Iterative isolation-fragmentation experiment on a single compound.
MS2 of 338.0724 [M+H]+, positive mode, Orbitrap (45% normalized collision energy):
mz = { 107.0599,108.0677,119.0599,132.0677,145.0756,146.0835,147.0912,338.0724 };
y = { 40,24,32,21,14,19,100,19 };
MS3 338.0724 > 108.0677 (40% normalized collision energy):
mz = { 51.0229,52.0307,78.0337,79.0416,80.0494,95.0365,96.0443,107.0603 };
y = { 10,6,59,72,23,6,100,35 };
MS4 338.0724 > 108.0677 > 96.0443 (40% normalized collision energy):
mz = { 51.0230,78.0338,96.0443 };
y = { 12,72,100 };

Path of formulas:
C15H17ClN3O2S+ -(C9H9ClNO2S)-> C6H8N2+
Best-fit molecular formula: C15H16ClN3O2S. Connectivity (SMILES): c1cccc(N2CCC(NS(=O)(=O)c3cccc(Cl)c3)C2)n1.
